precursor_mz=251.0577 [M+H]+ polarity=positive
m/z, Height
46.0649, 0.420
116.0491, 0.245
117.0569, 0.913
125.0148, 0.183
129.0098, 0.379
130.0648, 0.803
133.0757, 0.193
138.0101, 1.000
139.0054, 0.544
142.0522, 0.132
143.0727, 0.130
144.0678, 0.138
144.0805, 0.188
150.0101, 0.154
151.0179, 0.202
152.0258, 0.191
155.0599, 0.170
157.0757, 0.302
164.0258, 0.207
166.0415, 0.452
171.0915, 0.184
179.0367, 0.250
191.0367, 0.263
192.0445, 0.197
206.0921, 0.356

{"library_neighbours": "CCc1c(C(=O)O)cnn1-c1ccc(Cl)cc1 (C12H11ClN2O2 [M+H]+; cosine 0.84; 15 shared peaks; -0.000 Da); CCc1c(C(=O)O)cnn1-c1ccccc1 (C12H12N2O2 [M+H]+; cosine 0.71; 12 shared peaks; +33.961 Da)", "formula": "C12H11ClN2O2", "fragments": "192.0445 C10H9ClN2+; 191.0367 C10H8ClN2+; 179.0367 C9H8ClN2+; 171.0915 C11H11N2+; 157.0757 C10H9N2+; 155.0599 C10H7N2+; 144.0678 C9H8N2+; 125.0148 C7H6Cl+", "diagnostic_ions": "125.0148 = chlorobenzyl", "name": "1-(2-chlorophenyl)-5-ethyl-1H-pyrazole-4-carboxylic acid", "smiles": "CCc1c(C(=O)O)cnn1-c1ccccc1Cl", "instrument": "Orbitrap ID-X", "collision_energy": "NCE 60"}
